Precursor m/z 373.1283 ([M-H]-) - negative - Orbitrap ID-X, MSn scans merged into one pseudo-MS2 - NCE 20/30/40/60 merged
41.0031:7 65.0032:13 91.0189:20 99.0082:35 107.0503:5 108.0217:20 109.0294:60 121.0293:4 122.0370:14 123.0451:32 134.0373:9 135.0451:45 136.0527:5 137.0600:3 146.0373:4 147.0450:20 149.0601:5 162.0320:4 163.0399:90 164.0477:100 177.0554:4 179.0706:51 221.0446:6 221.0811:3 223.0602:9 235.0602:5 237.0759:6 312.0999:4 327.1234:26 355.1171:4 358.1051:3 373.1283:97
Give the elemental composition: C20H22O7
Peak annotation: 179.0706 C10H11O3-; 164.0477 C9H8O3-; 163.0399 C9H7O3-; 135.0451 C8H7O2-; 109.0294 C6H5O2-
State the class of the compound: Furanoid lignans / Tetrahydrofuran lignans
Resolved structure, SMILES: COc1cc(CC2COC(=O)C2(O)Cc2ccc(O)c(OC)c2)ccc1O
Which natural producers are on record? Wikstroemia indica, Trachelospermum axillare, Bupleurum salicifolium, Trachelospermum asiaticum, among others
